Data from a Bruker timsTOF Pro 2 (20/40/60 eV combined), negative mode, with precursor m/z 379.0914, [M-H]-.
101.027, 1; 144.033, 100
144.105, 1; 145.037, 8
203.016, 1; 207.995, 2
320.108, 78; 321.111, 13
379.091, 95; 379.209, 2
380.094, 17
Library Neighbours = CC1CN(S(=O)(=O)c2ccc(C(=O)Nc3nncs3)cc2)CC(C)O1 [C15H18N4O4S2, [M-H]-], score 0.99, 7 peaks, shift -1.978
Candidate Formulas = C16H20N4O3S2 (+2.6 ppm), C15H22ClF5OS (-3.5 ppm), C11H21ClN8OS2 (+4.9 ppm), C18H18F2N2O3S (-5.1 ppm); 167 CHNOPSFCl formulas within 10 ppm
Formula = C16H20N4O3S2
Precursor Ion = C16H19N4O3S2-
Rdbe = 9
Smiles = S(=O)(=O)(c1ccc(C(=O)Nc2nncs2)cc1)N(C)C1CCCCC1
